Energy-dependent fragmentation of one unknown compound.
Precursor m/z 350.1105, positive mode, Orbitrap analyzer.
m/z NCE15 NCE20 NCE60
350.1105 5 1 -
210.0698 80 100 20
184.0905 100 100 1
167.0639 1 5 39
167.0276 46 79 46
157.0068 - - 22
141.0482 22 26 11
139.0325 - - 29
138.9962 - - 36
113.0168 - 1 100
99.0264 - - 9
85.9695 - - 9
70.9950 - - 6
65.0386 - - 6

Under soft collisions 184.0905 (C8H14N3S+) leads; under hard collisions 113.0168 (C4H5N2S+) leads.
Adduct: [M+H]+
Formula: C15H19N5OS2
Smiles: O=C(Nc1nc(C2CC2)cs1)NC1CCN(c2nccs2)CC1
